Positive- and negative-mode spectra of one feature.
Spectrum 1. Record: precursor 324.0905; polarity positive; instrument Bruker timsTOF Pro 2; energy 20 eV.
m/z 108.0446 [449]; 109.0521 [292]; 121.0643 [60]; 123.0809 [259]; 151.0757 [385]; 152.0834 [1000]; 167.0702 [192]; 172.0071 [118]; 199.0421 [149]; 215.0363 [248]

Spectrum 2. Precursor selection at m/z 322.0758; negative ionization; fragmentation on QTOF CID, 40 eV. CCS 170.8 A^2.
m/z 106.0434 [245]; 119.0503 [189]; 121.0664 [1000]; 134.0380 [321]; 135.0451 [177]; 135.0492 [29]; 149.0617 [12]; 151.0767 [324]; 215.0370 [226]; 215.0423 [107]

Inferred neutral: 323.0832 from 324.0905 as [M+H]+, 323.0831 from 322.0758 as [M-H]-
Determine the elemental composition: C15H17NO5S
Which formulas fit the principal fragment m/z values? from the [M-H]- precursor, 215.0370 C9H11O4S-; 151.0767 C9H11O2-; 134.0380 C8H6O2-; 121.0664 C8H9O-; 106.0434 C7H6O-
Molecular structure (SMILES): c1c(OC)c(C)cc(OC)c1S(=O)(=O)Nc1ccccc1O
